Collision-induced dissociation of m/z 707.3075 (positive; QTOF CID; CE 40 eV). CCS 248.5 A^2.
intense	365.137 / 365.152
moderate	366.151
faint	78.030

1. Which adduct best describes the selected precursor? [2M+Na]+
2. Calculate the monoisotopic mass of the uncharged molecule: 342.1580
3. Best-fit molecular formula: C19H22N2O4
4. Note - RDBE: 10
